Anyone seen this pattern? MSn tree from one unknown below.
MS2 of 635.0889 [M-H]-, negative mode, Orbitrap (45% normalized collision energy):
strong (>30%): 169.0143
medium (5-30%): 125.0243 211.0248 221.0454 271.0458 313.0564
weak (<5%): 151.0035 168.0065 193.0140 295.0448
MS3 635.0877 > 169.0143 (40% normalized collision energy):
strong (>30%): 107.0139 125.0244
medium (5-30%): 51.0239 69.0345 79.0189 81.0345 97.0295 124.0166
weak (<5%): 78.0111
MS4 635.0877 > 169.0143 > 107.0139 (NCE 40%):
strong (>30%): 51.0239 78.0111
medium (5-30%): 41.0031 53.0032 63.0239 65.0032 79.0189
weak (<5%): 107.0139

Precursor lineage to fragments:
C27H23O18- -(C20H18O13)-> C7H5O5- -(CH2O3)-> C6H3O2-
formula	C27H24O18
smiles	O=C(OCC1OC(OC(=O)c2cc(O)c(O)c(O)c2)C(O)C(OC(=O)c2cc(O)c(O)c(O)c2)C1O)c1cc(O)c(O)c(O)c1
name	1,3,6-Tris-o-(3,4,5-trihydroxybenzoyl)hexopyranose
